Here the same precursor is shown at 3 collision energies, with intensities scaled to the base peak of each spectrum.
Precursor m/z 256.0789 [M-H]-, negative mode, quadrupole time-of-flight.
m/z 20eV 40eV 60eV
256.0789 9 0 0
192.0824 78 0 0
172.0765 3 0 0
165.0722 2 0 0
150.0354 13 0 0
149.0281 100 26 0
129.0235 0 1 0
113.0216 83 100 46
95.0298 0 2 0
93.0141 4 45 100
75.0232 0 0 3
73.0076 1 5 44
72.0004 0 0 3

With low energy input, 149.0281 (C8H4FNO-) is the prominent product ion; with high energy input, 93.0141 (C6H2F-) is.
Q: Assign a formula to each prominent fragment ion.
192.0824 C11H11FNO-, 149.0281 C8H4FNO-, 113.0216 C6H3F2-, 93.0141 C6H2F-, 73.0076 C6H-
Give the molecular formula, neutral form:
C12H13F2NO3
What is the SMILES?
CCCN(CC(=O)O)C(=O)c1cccc(F)c1F
